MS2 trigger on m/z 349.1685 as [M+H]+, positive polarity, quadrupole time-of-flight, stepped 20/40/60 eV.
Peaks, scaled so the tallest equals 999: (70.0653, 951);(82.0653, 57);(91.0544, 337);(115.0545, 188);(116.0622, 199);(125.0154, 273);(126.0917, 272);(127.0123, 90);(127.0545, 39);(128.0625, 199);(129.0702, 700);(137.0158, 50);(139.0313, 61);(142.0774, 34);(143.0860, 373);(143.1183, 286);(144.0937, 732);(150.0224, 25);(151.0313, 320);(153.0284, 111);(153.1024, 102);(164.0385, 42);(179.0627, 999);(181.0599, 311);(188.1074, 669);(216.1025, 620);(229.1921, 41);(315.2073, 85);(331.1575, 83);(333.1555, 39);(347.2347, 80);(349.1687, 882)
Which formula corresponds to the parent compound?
C19H25ClN2O2
Which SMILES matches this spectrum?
CC1CC(C(=O)NCC2CCN(C)C(=O)C2)(c2cccc(Cl)c2)C1
